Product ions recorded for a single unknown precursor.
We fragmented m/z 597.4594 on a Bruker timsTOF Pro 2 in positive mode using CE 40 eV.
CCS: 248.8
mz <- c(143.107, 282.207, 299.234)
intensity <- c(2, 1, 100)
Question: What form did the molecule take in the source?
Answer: [2M+H]+
Question: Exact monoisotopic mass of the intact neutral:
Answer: 298.2256
Question: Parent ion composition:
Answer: C32H61N4O6+
Question: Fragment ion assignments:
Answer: 299.234 C16H31N2O3+
Question: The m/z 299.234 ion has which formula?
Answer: C16H31N2O3+
Question: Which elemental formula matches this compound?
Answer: C16H30N2O3
Question: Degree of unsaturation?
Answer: 3
Question: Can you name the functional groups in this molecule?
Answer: amide, primary amine, piperidine
Question: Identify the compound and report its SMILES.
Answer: CC(OCC1CCCCO1)C(=O)N1CCCC(C(C)N)C1
